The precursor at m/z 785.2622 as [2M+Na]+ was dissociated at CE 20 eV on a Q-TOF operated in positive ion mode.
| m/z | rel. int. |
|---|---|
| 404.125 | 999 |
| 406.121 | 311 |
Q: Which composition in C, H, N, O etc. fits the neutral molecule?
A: C20H20ClN5O
Q: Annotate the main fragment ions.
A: 404.125 C20H20ClN5NaO+
